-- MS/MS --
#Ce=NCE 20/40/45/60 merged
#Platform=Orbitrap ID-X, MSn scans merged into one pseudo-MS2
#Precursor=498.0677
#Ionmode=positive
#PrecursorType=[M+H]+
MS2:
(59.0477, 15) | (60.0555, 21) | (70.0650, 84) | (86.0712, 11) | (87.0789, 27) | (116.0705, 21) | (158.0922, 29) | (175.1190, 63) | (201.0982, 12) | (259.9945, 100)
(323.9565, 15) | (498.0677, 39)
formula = C17H19N7O5S3
fragments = 175.1190 C6H15N4O2+; 158.0922 C6H12N3O2+; 70.0650 C4H8N+
class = Amino acids, peptides, and analogues
smiles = c12cccc(S(=O)(=O)Nc3ccsc3C(=O)NC(CCCN=C(N)N)C(=O)O)c1nsn2
